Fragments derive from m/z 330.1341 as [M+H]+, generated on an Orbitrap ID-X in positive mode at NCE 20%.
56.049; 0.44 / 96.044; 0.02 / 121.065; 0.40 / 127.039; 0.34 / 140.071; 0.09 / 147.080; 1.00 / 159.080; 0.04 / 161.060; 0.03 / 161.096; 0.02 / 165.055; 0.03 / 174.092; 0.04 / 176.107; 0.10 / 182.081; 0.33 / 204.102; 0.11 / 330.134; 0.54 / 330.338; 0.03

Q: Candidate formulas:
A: C18H19NO5 (+1.5 ppm), C16H21F2NO2S (+2.2 ppm), C11H17ClFN9 (-3.4 ppm), C10H23N3O7S (+3.5 ppm), C13H20ClF4N3 (-4.1 ppm); 21 CHNOPSFCl formulas within 5 ppm
Q: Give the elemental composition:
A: C18H19NO5
Q: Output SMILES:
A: C1C(Oc2cc(C)oc(=O)c2)CN1C(=O)Cc1ccccc1OC
